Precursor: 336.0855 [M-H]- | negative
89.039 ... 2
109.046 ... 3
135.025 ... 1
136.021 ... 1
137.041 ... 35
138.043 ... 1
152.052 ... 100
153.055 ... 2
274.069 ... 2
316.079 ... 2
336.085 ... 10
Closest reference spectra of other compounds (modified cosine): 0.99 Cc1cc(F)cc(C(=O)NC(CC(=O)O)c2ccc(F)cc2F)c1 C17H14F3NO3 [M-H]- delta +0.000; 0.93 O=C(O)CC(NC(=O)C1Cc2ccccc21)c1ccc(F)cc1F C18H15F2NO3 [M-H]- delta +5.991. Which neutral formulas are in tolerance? C17H14F3NO3 (+0.6 ppm), C10H20ClF3N3O2P (-1.8 ppm), C12H15ClF3N5O (+3.1 ppm), C23H12FNO (+7.4 ppm), C12H21ClN3O4P (-9.0 ppm); 82 CHNOPSFCl formulas within 10 ppm. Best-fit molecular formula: C17H14F3NO3. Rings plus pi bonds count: 10. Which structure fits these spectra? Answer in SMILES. Cc1c(F)cccc1C(=O)NC(CC(=O)O)c1ccc(F)cc1F. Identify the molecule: 3-(2,4-difluorophenyl)-3-[(3-fluoro-2-methylphenyl)formamido]propanoic acid. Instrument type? Bruker timsTOF Pro 2. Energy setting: 20/40/60 eV combined. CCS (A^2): 177.4.
